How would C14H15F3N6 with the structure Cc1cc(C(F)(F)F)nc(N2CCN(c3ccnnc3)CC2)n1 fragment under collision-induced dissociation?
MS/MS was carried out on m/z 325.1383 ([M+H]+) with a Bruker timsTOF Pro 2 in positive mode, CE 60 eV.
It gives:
strong (>30%): 161.0325 [C6H4F3N2+] 94.0527
medium (5-30%): 141.0261 [C6H3F2N2+] 230.0902 [C10H11F3N3+] 122.0716 [C6H8N3+] 190.0611 204.0749 [C8H9F3N3+] 215.0672 116.0309 81.0453 [C4H5N2+] 143.0423 [C6H5F2N2+] 78.0343 [C5H4N+] 158.0561 92.0367 93.0448 [C5H5N2+] 179.0433 [C9H5F2N2+]
